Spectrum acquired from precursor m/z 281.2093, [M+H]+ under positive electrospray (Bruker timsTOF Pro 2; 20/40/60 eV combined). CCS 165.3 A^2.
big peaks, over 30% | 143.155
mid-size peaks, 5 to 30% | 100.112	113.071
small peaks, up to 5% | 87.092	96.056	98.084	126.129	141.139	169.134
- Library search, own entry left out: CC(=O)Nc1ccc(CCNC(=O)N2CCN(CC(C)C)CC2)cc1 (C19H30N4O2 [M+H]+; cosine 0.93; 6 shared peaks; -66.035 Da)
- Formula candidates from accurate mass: C15H27F3O (+2.2 ppm), C13H24N6O (+3.1 ppm), C17H28O3 (-6.5 ppm); 10 CHNOPSFCl formulas within 10 ppm
- From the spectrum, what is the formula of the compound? C13H24N6O
- Substructure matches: tertiary amine; urea; piperazine
- Translate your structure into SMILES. CC(C)C1CN(C)CCN1C(=O)NCc1ncn(C)n1
